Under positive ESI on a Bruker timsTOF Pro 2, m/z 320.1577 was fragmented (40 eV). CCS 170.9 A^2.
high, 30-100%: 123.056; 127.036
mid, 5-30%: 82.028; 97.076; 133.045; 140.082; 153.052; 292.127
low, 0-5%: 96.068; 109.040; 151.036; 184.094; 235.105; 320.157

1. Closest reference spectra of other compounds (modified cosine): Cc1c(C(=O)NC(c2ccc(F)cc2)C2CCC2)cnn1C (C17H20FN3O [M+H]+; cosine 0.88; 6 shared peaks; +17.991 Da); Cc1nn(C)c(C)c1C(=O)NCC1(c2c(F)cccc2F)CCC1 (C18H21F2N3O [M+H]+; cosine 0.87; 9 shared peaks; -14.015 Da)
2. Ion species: [M+H]+
3. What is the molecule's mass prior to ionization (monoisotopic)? 319.1496
4. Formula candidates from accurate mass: C17H19F2N3O (+2.5 ppm), C7H17F4N9O (+3.8 ppm), C9H18FN9O3 (-3.9 ppm), C13H25ClF3NO2 (-6.8 ppm); 30 CHNOPSFCl formulas within 10 ppm
5. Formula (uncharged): C17H19F2N3O
6. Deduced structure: Cc1nn(C)cc1C(=O)NCC1(c2c(F)cccc2F)CCC1
